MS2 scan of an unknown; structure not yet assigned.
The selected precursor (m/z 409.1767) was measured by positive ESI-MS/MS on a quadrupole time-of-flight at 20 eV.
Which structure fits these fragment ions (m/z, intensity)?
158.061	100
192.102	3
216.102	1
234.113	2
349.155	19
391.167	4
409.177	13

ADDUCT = [M+H]+
FORMULA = C23H24N2O5
GROUPS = carboxylic acid; amide; methoxy; benzene ring; indole
SMILES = COc1cc2c(cc1OC)C(CC(=O)O)N(C(=O)c1cccc3c1ccn3C)CC2
